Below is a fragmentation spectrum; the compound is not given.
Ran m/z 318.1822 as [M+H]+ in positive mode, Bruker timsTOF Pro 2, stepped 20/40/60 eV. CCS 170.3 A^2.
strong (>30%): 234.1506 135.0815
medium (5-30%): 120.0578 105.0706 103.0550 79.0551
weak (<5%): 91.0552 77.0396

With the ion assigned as [M+H]+, the free molecule has mass 318.1822 - 1.0073 = 317.1749.
Tolerance 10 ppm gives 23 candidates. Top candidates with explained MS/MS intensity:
C10H23N9OS +0.9 ppm, 100%
C17H23N3O3 +3.1 ppm, 100%
C11H24N7O2P +6.3 ppm, 100%
Equal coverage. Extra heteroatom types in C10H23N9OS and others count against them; C17H23N3O3 stands (+3.1 ppm, RDBE 8).
Observed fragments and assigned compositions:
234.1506 C14H20NO2+, loss of C3H4N2O
135.0815 C9H11O+, loss of C8H13N3O2
105.0706 C8H9+, loss of C9H15N3O3
103.0550 C8H7+, loss of C9H17N3O3
79.0551 C6H7+, loss of C11H17N3O3
Bond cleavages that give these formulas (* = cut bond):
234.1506 *C1C(C)OCCN1CCc1ccc(OC)cc1
135.0815 *CCc1ccc(OC)cc1
105.0706 *CCc1ccc(*)cc1
103.0550 *CCc1ccc(*)cc1
The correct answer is (2R,3S)-4-[2-(4-methoxyphenyl)ethyl]-2-methyl-3-(3-methyl-1,2,4-oxadiazol-5-yl)morpholine, C17H23N3O3, SMILES COc1ccc(CCN2CCOC(C)C2c2nc(C)no2)cc1.
